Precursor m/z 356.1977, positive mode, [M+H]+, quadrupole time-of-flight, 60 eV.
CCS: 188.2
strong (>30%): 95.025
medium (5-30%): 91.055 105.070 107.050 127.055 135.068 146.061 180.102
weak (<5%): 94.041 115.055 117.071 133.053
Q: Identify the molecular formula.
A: C20H25N3O3
Q: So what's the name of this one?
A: 3-[4-(1-cyclohexyl-1H-pyrazole-3-carbonyl)morpholin-2-yl]phenol
Q: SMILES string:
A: O=C(c1ccn(C2CCCCC2)n1)N1CCOC(c2cccc(O)c2)C1
